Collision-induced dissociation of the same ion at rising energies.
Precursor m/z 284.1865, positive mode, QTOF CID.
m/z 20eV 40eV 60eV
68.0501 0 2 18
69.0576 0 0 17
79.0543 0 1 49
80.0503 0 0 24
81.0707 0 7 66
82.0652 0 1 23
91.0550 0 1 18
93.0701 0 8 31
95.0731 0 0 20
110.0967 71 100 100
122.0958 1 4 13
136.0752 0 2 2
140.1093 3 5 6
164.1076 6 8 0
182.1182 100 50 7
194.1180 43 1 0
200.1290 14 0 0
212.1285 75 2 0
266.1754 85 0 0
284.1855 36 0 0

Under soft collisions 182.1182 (C10H16NO2+) leads; under hard collisions 110.0967 (C7H12N+) leads.
Anyone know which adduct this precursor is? [M+H]+
Assign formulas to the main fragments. 266.1754 C15H24NO3+, 212.1285 C11H18NO3+, 200.1290 C10H18NO3+, 194.1180 C11H16NO2+, 182.1182 C10H16NO2+, 122.0958 C8H12N+, 110.0967 C7H12N+, 95.0731 C6H9N+
State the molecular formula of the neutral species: C15H25NO4
Assigned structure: O=C(CCOC1CCOCC1)N1CCC(O)(C2CC2)C1
